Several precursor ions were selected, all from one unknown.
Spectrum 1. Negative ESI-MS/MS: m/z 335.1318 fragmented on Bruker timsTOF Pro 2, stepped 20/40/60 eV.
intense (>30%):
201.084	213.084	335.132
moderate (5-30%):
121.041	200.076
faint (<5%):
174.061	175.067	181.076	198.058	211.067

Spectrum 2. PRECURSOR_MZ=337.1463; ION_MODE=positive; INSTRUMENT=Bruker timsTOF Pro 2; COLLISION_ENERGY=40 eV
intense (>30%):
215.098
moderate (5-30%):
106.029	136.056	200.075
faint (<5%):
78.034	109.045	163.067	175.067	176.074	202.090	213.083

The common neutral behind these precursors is 336.1391 from 335.1318 as [M-H]-; 336.1390 from 337.1463 as [M+H]+.
Provide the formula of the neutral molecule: C19H17FN4O
Key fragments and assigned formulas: from the [M+H]+ precursor, 215.098 C13H12FN2+, 213.083 C13H10FN2+, 202.090 C12H11FN2+, 200.075 C12H9FN2+, 106.029 C6H4NO+
Which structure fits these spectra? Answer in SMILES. O=C(c1ccncc1)N1CCCC1c1nc(-c2ccccc2F)c[nH]1
